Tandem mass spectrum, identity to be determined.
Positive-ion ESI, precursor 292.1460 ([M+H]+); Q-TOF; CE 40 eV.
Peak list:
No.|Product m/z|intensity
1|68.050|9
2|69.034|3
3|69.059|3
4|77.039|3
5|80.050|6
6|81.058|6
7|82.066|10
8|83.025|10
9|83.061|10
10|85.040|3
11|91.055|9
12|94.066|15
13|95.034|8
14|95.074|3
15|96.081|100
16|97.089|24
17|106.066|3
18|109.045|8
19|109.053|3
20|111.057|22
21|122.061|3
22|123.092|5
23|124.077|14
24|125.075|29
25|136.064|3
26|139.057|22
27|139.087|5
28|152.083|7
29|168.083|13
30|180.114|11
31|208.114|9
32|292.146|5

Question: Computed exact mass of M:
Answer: 291.1383
Question: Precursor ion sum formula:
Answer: C15H19FN3O2+
Question: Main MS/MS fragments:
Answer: 208.114 C12H15FNO+, 168.083 C9H11FNO+, 139.057 C8H8FO+, 97.089 C6H11N+, 96.081 C6H10N+, 83.061 C4H7N2+, 82.066 C5H8N+, 68.050 C4H6N+
Question: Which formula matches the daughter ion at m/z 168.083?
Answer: C9H11FNO+
Question: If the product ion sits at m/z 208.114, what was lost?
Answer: C3H4N2O
Question: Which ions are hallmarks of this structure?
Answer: 109.045 = fluorobenzyl
Question: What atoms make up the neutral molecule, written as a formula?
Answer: C15H18FN3O2
Question: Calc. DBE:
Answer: 8
Question: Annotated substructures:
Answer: tertiary amine; benzene ring; pyrrolidine; aryl fluoride
Question: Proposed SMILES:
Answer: Cc1noc(C2CCN(CCOc3ccccc3F)C2)n1
Question: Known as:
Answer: 5-{1-[2-(2-fluorophenoxy)ethyl]pyrrolidin-3-yl}-3-methyl-1,2,4-oxadiazole
